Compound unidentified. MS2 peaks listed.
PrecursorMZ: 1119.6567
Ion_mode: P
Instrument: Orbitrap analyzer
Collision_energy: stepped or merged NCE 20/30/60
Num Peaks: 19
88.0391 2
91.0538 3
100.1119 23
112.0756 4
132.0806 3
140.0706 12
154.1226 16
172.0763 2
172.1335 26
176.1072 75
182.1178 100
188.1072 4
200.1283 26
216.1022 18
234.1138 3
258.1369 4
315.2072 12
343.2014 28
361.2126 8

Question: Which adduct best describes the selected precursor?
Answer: [M+H]+
Question: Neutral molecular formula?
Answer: C60H90N6O14
Question: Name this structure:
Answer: Emodepside
Question: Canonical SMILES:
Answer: CC(C)CC1C(=O)OC(Cc2ccc(N3CCOCC3)cc2)C(=O)N(C)C(CC(C)C)C(=O)OC(C)C(=O)N(C)C(CC(C)C)C(=O)OC(Cc2ccc(N3CCOCC3)cc2)C(=O)N(C)C(CC(C)C)C(=O)OC(C)C(=O)N1C
